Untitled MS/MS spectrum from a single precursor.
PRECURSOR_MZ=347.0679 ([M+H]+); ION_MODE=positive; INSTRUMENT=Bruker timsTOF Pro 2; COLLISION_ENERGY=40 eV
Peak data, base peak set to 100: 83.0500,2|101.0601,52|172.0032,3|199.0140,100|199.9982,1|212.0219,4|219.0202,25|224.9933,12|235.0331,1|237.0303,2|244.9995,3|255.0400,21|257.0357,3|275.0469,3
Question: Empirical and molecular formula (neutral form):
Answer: C14H13F3N2O3S
Question: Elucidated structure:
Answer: CC1OCCOC1C(=O)Nc1nc2c(C(F)(F)F)cccc2s1
